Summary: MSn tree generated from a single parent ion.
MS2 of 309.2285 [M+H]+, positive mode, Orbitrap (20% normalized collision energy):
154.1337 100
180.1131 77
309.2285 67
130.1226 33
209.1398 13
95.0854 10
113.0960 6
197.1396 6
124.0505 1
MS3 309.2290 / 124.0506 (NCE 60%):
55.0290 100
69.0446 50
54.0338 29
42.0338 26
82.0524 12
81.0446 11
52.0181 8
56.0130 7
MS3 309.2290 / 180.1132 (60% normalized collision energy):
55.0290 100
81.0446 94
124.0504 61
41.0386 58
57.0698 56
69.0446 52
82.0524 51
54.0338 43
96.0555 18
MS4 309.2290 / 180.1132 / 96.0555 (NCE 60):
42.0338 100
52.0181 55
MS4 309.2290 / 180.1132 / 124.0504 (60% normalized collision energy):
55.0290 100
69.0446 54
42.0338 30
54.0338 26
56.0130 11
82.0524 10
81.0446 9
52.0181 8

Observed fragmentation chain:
C16H29N4O2+, minus C11H23NO gives C5H6N3O+
C16H29N4O2+, minus C7H15NO gives C9H14N3O+, minus C5H8O gives C4H6N3+
C16H29N4O2+, minus C7H15NO gives C9H14N3O+, minus C4H8 gives C5H6N3O+
Question: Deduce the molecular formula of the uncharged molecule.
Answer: C16H28N4O2
Question: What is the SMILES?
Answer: CCCCn1ncc(NC(=O)NCC2CCOC(C)C2)c1C
